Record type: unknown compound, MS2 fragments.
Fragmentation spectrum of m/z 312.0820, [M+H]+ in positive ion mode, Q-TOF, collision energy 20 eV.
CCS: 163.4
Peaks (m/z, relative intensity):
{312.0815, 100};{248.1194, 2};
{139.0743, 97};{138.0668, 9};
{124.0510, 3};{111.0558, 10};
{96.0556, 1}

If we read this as [M+H]+, the neutral should be 312.0820 - 1.0073 = 311.0747 Da.
Tolerance 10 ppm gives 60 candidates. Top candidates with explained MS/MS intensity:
C14H18NO3PS +0.7 ppm, 100%
C10H15F2N3O4S -1.3 ppm, 100%
C13H14FN3O3S +2.4 ppm, 100%
C13H17N3O2S2 -4.8 ppm, 100%
C16H13N3O2S +6.0 ppm, 100%
Coverage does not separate C13H14FN3O3S from C13H17N3O2S2; the formula is C13H14FN3O3S (+2.4 ppm, RDBE 8).
Proposed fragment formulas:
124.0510 C5H6N3O+, loss of C8H9FO2S
111.0558 C5H7N2O+, loss of C8H8FNO2S
Cleavage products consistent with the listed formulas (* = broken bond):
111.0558 *c1ncc(OC)cn1
Result: 3-fluoro-N-(5-methoxypyrimidin-2-yl)-N,2-dimethylbenzene-1-sulfonamide | C13H14FN3O3S | COc1cnc(N(C)S(=O)(=O)c2cccc(F)c2C)nc1
